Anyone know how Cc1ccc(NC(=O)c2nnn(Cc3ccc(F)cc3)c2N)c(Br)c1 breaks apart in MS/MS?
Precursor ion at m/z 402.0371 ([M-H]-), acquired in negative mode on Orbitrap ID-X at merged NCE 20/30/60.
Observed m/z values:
(40.019,28),(41.014,22),(65.998,239),(68.025,29),(70.041,77),(78.918,847),(82.028,34),(95.029,30),(120.025,34),(146.041,22),(149.051,393),(163.067,95),(183.976,76),(189.046,335),(191.073,999),(222.987,25),(223.971,183),(402.037,265)
